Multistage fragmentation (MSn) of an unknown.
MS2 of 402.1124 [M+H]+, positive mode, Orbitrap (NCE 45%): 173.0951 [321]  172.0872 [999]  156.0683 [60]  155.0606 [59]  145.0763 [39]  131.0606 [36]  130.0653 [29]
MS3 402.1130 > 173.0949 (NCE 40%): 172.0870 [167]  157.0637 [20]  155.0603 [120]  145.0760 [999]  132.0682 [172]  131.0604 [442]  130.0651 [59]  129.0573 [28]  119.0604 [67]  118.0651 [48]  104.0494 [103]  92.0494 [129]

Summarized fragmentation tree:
C19H20N3O5S+ -(C9H9O5S)-> C10H11N3+
1. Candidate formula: C19H19N3O5S
2. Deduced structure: COC(=O)c1ccc(S(=O)(=O)Nc2cc(C)nn2-c2ccccc2)cc1OC
